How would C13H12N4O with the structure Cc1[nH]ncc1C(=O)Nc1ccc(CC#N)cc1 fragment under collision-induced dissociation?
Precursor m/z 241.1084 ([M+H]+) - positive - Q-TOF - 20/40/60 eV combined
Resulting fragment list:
m/e, I(rel)
77.039, 8
89.039, 9
106.066, 100
109.040, 56
116.050, 6
131.061, 7
214.098, 15
241.109, 25
